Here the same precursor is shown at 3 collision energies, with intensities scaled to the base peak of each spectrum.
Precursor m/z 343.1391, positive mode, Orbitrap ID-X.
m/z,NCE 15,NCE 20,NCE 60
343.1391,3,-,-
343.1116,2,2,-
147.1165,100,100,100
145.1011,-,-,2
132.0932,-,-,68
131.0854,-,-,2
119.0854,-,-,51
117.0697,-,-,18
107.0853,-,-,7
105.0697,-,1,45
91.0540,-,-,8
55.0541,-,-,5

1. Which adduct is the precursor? [M+H]+
2. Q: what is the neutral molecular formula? C18H19FN4S
3. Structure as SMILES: CC(C)(C)c1ccc(CSc2nnnn2-c2ccccc2F)cc1
